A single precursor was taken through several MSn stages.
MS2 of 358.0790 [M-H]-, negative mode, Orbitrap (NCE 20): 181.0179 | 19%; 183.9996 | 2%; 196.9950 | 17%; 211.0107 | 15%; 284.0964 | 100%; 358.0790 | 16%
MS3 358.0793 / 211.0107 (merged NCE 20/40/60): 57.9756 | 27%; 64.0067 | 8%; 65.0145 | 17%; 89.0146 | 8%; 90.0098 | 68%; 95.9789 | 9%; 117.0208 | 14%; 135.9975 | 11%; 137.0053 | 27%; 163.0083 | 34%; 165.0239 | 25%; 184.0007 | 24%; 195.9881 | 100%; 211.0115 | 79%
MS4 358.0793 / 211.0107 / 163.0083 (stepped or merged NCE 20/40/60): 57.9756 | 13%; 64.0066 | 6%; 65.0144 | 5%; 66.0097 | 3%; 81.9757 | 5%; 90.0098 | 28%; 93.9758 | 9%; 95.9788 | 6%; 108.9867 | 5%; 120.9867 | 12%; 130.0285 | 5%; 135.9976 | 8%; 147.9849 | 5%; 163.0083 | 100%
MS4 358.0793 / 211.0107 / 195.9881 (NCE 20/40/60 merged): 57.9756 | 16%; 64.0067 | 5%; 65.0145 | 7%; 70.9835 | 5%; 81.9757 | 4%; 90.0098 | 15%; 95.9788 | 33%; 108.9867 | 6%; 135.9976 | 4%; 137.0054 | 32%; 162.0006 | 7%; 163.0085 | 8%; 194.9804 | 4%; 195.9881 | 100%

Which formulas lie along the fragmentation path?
C16H16N5OS2-, minus C9H9NO gives C7H7N4S2-, minus CH4S gives C6H3N4S-
C16H16N5OS2-, minus C9H9NO gives C7H7N4S2-, minus CH3 gives C6H4N4S2-
1. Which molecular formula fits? C16H17N5OS2
2. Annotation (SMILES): n1c(N)nc(SCC(=O)Nc2c(C)cccc2C)c(C#N)c1SC
